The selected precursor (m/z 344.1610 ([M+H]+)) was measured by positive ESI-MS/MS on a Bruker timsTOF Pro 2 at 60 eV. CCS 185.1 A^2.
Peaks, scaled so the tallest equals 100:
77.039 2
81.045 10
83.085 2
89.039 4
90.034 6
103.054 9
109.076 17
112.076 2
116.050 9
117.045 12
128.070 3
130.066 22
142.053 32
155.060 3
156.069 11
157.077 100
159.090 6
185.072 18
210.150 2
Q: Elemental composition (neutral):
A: C18H21N3O4
Q: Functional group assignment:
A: carboxylic acid; amide; methoxy; benzene ring; pyrrolidine
Q: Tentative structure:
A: COCC1(C(=O)O)CCN(C(=O)c2ccc3nc(C)c(C)nc3c2)C1
